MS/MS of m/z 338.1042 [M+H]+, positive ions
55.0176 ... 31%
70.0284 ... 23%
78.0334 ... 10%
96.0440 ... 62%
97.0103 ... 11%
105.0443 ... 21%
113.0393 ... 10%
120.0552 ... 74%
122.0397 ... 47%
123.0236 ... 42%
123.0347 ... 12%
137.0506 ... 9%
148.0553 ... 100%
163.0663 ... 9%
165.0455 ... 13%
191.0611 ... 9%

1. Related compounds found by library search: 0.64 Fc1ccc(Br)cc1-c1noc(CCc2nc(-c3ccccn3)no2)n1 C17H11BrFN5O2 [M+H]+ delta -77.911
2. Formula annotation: C17H12FN5O2
3. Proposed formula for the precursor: C17H13FN5O2+
4. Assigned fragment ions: 191.0611 C10H8FN2O+, 165.0455 C8H6FN2O+, 163.0663 C9H8FN2+, 120.0552 C6H6N3+, 78.0334 C5H4N+
5. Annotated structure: c1(F)ccccc1-c1nnc(CCc2nc(-c3ccccn3)no2)o1
6. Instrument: Orbitrap ID-X
7. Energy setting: NCE 60%
